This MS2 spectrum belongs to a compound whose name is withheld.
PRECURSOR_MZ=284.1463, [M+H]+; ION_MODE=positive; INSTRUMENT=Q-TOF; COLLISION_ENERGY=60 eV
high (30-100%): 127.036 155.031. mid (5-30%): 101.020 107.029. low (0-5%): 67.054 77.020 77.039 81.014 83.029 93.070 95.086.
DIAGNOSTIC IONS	77.039 = phenyl
FORMULA	C15H19F2NO2
GROUPS	amide, alcohol, benzene ring, aryl fluoride
SMILES	Cc1cc(C(=O)NC2CCCC2(C)CO)c(F)cc1F
